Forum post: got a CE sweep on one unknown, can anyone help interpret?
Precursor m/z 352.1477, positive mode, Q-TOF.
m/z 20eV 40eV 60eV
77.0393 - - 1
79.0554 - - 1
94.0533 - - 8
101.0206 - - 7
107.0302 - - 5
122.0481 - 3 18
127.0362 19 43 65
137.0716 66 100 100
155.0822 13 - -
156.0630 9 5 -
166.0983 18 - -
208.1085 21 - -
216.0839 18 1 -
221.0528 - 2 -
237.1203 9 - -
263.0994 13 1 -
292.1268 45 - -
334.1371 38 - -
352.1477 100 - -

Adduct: [M+H]+
Fragments: 334.1371 C17H18F2N3O2+; 292.1268 C15H16F2N3O+; 263.0994 C14H13F2N2O+; 216.0839 C10H12F2NO2+; 208.1085 C10H14N3O2+; 127.0362 C7H5F2+
Formula: C17H19F2N3O3
Smiles: CC(C)c1cc(C(=O)N(CCC(=O)O)Cc2cccc(F)c2F)n[nH]1
Name: 3-{N-[(2,3-difluorophenyl)methyl]-1-[5-(propan-2-yl)-1H-pyrazol-3-yl]formamido}propanoic acid
